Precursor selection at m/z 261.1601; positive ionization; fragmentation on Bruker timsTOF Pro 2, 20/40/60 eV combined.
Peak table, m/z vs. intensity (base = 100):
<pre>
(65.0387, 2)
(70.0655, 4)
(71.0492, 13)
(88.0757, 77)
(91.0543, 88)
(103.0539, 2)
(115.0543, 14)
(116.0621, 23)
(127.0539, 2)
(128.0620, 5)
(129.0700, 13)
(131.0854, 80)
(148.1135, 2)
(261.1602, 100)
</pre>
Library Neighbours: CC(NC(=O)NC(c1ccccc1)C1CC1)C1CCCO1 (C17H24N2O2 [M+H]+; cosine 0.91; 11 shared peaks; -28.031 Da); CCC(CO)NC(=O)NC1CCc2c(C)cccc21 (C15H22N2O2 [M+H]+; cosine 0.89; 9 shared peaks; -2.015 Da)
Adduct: [M+H]+
Candidate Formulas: C15H20N2O2 (+1.3 ppm), C13H25O3P (-5.0 ppm), C14H25ClO2 (-5.7 ppm), C10H20F4N2O (+6.3 ppm); 8 CHNOPSFCl formulas within 10 ppm
Formula: C15H20N2O2
Smiles: CC1c2ccccc2CC1NC(=O)NC1CCOC1
